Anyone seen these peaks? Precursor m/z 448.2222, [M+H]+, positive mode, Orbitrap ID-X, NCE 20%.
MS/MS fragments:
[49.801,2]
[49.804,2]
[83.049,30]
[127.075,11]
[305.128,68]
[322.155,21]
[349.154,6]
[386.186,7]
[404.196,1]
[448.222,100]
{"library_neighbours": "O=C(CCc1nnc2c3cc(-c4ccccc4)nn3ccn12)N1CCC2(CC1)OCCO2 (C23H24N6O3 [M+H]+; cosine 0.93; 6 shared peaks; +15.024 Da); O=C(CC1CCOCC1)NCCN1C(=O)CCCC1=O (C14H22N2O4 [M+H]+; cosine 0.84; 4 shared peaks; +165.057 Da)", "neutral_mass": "447.2158", "formula": "C26H29N3O4", "fragments": "386.186 C24H24N3O2+, 322.155 C19H20N3O2+, 305.128 C19H17N2O2+, 127.075 C7H11O2+, 83.049 C5H7O+", "class": "Organoheterocyclic compounds > Piperidines", "smiles": "CC(C)Cn1c(=O)c(-c2ccc(C(=O)N3CCC4(CC3)OCCO4)cc2)nc2ccccc21", "name": "3-(4-{1,4-DIOXA-8-AZASPIRO[4.5]DECANE-8-CARBONYL}PHENYL)-1-(2-METHYLPROPYL)-1,2-DIHYDROQUINOXALIN-2-ONE"}
